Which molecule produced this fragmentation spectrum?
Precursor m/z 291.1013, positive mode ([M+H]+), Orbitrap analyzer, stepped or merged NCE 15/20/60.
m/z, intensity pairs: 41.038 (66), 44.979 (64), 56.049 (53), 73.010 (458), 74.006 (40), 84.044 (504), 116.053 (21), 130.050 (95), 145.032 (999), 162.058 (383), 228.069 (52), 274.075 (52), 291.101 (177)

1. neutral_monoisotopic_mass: 290.0936
2. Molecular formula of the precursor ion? C11H19N2O5S+
3. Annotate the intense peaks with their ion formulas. 145.032 C6H9O2S+; 84.044 C4H6NO+; 73.010 C3H5S+
4. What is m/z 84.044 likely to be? C4H6NO+
5. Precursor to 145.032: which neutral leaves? C5H10N2O3
6. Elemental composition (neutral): C11H18N2O5S
7. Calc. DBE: 4
8. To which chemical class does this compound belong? Organic acids and derivatives / Carboxylic acids and derivatives
9. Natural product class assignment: Amino acids and Peptides / Small peptides
10. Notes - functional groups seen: carboxylic acid, amide, primary amine, thioether
11. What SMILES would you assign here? C=CCSCC(NC(=O)CCC(N)C(=O)O)C(=O)O
12. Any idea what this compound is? gamma-Glutamyl-S-allylcysteine
